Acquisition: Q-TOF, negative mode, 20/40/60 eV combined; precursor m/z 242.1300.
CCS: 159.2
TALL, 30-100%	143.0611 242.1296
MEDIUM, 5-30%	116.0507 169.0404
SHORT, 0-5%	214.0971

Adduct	[M-H]-
Neutral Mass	243.1372
Candidate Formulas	C14H17N3O (+0.5 ppm), C7H14FN9 (+6.8 ppm), C13H22ClNO (-7.1 ppm); 8 CHNOPSFCl formulas within 10 ppm
Formula	C14H17N3O
Fragments	169.0404 C10H5N2O-, 143.0611 C9H7N2-
Groups	urea; benzene ring; pyridine
Smiles	CCN(CC)C(=O)Nc1cnc2ccccc2c1
